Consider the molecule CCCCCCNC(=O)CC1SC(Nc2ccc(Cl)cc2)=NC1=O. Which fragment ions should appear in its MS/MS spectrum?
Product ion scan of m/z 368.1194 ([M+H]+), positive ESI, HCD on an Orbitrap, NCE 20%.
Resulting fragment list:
# > 30 %
182.117; 187.009; 266.998
# 5–30 %
102.127; 368.118
# ≤ 5 %
98.023; 351.092
